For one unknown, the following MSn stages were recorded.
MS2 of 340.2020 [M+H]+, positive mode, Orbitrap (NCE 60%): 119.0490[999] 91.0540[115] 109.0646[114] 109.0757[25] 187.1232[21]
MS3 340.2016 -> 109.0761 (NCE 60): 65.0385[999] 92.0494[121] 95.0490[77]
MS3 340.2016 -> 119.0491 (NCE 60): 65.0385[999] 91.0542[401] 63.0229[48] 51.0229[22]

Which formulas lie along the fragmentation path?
C20H26N3O2+ -(C14H17NO2)-> C6H9N2+
C20H26N3O2+ -(C12H19N3O)-> C8H7O+
FORMULA: C20H25N3O2
SMILES: Cc1ccc(C(=O)NCCCCCC(=O)Nc2ccccc2N)cc1
